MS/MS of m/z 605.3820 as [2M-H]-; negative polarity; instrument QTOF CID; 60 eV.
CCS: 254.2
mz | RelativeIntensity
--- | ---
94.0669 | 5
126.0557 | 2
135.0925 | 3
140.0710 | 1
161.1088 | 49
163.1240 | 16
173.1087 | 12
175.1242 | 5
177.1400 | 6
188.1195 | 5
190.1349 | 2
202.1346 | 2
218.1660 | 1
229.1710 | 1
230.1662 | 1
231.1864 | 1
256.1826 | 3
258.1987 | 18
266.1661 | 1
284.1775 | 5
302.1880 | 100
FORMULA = C17H25N3O2
SMILES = CC(C)(C)c1ncc2c(n1)CCN(CC1(CC(=O)O)CC1)C2
